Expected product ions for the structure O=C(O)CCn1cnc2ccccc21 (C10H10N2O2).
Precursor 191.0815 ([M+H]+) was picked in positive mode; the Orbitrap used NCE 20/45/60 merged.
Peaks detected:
mz 45.033 height 0.038 label C2H5O+
mz 65.038 height 0.036
mz 73.028 height 0.066 label C3H5O2+
mz 92.049 height 0.116
mz 104.049 height 0.027
mz 118.052 height 0.028 label C7H6N2+
mz 119.060 height 0.453 label C7H7N2+
mz 131.060 height 0.168 label C8H7N2+
mz 145.076 height 0.040 label C9H9N2+
mz 191.082 height 1.000 label C10H11N2O2+
